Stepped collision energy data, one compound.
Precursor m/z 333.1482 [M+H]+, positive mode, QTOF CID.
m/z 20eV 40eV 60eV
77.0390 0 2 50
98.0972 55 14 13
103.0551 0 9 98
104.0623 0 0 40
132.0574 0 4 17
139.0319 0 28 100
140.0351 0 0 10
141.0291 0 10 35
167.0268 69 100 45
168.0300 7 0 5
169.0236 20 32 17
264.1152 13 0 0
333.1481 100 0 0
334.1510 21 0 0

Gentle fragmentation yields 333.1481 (C17H22ClN4O+) as the main ion, while stronger fragmentation makes 139.0319 (C8H8Cl+) the main ion.
What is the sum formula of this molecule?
C17H21ClN4O
Putative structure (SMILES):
Clc1cc2c(c(CN3CCC(Cn4ccnn4)CC3)c1)OCC2
Which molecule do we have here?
1-[(5-chloro-2,3-dihydro-1-benzofuran-7-yl)methyl]-4-[(1H-1,2,3-triazol-1-yl)methyl]piperidine
